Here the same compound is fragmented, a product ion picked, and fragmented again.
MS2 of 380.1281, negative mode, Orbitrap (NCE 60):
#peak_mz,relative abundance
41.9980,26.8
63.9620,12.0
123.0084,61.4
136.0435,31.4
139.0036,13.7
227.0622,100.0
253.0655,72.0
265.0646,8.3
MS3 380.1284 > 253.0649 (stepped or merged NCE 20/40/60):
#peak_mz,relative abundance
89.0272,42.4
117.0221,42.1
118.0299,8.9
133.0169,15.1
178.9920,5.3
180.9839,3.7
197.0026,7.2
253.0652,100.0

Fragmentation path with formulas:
C17H22N3O5S- -(C6H9NO2)-> C11H13N2O3S-
adduct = [M-H]-
formula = C17H23N3O5S
smiles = COc1ccc(-c2c(C)noc2NC(C)=O)cc1S(=O)(=O)NC(C)(C)C
name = N-{4-[3-(TERT-BUTYLSULFAMOYL)-4-METHOXYPHENYL]-3-METHYL-1,2-OXAZOL-5-YL}ACETAMIDE
